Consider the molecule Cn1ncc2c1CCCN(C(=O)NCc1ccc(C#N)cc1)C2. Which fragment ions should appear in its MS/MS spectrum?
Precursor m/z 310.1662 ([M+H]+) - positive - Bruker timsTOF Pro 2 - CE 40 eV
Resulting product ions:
peakList = [(94.065,2),(95.061,6),(109.077,100),(116.050,19),(123.092,16),(135.092,9),(152.119,56),(178.098,4),(310.167,5)]
